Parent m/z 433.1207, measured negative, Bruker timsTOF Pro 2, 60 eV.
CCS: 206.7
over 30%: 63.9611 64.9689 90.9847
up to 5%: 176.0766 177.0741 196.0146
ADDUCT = [M+HCOO]-
CANDIDATE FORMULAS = C17H25ClN2O4S (+0.4 ppm), C19H26Cl2O4 (+4.3 ppm), C14H22FN6O2PS (-5.6 ppm); 150 CHNOPSFCl formulas within 10 ppm
FORMULA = C17H25ClN2O4S
FRAGMENTS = 176.0766 C7H14NO2S-, 90.9847 C2H3O2S-, 64.9689 HO2S-, 63.9611 O2S-
SMILES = COC(CNC(=O)N1CCC(C)(C)S(=O)(=O)CC1)c1ccc(Cl)cc1
